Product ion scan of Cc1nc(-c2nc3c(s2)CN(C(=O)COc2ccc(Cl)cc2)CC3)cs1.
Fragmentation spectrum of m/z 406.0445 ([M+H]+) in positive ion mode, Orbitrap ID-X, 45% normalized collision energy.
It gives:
279.0495=3% 238.0465=3%(C10H12N3S2+) 236.0308=100%(C10H10N3S2+) 220.0121=14%(C10H8N2S2+)
210.0278=2%(C9H10N2S2+) 209.0200=5%(C9H9N2S2+) 96.0026=2%(C5H4S+)
